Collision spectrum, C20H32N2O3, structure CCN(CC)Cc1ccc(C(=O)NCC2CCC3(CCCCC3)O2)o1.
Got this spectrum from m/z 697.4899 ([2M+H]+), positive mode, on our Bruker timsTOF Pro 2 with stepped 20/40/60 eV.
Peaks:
- 83.049 5%
- 133.102 21%
- 176.108 6%
- 194.118 5%
- 258.149 4%
- 276.160 16%
- 349.249 100%
CCS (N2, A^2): 261.1
